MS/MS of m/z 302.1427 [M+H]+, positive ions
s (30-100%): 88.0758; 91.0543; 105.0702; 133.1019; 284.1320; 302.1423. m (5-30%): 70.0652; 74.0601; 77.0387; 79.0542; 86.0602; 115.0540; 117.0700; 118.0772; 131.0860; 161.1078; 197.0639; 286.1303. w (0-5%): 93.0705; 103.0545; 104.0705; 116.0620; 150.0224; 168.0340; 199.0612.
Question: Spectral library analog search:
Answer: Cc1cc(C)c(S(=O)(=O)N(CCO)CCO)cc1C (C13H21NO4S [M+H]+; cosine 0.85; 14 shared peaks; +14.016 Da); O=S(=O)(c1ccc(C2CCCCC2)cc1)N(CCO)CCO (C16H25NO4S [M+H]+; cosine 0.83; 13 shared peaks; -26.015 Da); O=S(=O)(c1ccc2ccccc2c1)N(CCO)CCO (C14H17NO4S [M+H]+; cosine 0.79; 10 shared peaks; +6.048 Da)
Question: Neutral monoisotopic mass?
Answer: 301.1348
Question: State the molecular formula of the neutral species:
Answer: C14H23NO4S
Question: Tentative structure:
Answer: CC(C)(C)c1ccc(S(=O)(=O)N(CCO)CCO)cc1
Question: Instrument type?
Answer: Bruker timsTOF Pro 2
Question: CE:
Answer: 20/40/60 eV combined
Question: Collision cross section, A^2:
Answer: 169.1
